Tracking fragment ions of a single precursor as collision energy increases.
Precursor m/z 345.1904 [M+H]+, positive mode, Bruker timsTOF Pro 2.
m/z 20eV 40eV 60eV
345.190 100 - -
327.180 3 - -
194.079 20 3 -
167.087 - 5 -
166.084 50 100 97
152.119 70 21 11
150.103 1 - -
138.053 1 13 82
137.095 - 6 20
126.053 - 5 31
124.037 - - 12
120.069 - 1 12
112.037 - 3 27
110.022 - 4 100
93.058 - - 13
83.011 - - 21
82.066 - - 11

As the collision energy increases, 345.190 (C16H24F3N4O+) gives way to 110.022 (C3H3F3N+) as the dominant ion.
FRAGMENTS	194.079 C8H11F3NO+, 166.084 C7H11F3N+, 138.053 C5H7F3N+, 126.053 C4H7F3N+, 124.037 C4H5F3N+, 120.069 C7H8N2+, 112.037 C3H5F3N+, 110.022 C3H3F3N+
FORMULA	C16H23F3N4O
SMILES	CN(C)c1ncccc1N(C)C(=O)C1CCCN(CC(F)(F)F)C1
NAME	N-[2-(dimethylamino)pyridin-3-yl]-N-methyl-1-(2,2,2-trifluoroethyl)piperidine-3-carboxamide
